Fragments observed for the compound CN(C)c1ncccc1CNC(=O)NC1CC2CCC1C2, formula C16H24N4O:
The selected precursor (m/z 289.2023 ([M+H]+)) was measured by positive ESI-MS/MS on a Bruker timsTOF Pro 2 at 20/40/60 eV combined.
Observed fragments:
M/Z	rel_int [%]
135.0926	100.0
178.0982	64.9
123.0924	43.7
92.0503	38.3
289.2033	27.3
94.0658	2.2
119.0618	2.1
Ion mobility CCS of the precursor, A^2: 173.3
